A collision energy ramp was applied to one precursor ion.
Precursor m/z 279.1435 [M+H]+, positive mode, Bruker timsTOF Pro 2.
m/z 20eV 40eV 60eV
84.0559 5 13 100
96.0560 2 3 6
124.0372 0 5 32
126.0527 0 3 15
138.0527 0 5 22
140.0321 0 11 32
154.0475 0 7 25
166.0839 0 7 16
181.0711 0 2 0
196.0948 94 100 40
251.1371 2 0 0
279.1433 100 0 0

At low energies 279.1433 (C11H18F3N4O+) dominates the spectrum; 84.0559 (C3H6N3+) does so at high energies.
Base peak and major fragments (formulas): 196.0948 C8H13F3NO+; 166.0839 C7H11F3N+; 154.0475 C5H7F3NO+; 140.0321 C4H5F3NO+; 138.0527 C5H7F3N+; 126.0527 C4H7F3N+; 124.0372 C4H5F3N+; 84.0559 C3H6N3+. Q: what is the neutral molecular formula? C11H17F3N4O. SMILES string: Cn1nncc1CN1CC(C(F)(F)F)OC(C)(C)C1.
